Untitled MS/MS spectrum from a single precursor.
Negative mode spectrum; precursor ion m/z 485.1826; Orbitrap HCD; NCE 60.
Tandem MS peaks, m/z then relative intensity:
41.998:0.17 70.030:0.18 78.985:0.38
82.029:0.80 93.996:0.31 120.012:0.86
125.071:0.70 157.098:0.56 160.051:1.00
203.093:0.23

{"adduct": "[M+HCOO]-", "formula": "C18H28N6O5S", "groups": "lactam, methoxy, aniline nitrogen, sulfonamide, urea, pyridine, piperazine", "smiles": "N1(CCOC)CCN(C(=O)Nc2ccc(N3CCN(S(C)(=O)=O)CC3)nc2)CC1=O"}
